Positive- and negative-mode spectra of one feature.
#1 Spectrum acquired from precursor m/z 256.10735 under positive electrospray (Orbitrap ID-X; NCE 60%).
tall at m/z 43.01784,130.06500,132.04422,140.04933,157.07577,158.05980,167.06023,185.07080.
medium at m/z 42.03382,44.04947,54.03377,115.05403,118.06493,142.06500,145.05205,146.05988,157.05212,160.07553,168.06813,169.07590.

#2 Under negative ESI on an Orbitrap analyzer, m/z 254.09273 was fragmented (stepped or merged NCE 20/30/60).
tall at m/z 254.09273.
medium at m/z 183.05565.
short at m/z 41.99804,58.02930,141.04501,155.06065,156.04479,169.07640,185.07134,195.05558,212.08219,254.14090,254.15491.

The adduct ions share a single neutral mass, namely 255.1001 from 256.10735 as [M+H]+; 255.1000 from 254.09273 as [M-H]-.
{"formula": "C14H13N3O2", "fragments": "from the [M+H]+ precursor, 158.05980 C10H8NO+; 140.04933 C10H6N+; 132.04422 C8H6NO+; 130.06500 C9H8N+; 43.01784 C2H3O+", "smiles": "CC(=O)N1CC(C#N)C2(C1)C(=O)Nc1ccccc12"}
